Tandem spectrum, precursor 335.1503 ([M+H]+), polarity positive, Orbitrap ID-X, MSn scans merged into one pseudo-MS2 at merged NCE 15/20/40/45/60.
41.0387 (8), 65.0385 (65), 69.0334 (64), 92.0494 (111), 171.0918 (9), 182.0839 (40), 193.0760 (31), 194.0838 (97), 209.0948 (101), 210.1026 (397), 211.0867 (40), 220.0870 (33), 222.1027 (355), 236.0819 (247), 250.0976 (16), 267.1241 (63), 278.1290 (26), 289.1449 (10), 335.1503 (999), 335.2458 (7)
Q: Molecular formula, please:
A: C19H18N4O2
Q: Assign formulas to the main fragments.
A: 236.0819 C14H10N3O+, 222.1027 C14H12N3+, 210.1026 C13H12N3+
Q: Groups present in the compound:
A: amide; benzene ring; imidazole
Q: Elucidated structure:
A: O=C(CNC(=O)C1CC1)Nc1ccc(-n2cnc3ccccc32)cc1
